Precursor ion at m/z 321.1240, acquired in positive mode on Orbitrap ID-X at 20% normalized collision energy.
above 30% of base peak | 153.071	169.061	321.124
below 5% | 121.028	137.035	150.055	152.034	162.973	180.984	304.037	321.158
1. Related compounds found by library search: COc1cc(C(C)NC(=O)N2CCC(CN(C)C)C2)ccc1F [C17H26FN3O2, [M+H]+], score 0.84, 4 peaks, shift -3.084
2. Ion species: [M+H]+
3. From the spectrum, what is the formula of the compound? C16H17FN2O4
4. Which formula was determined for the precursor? C16H18FN2O4+
5. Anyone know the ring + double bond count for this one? 9
6. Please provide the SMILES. COc1ccc(C(C)NC(=O)c2c[nH]c(=O)cc2OC)cc1F
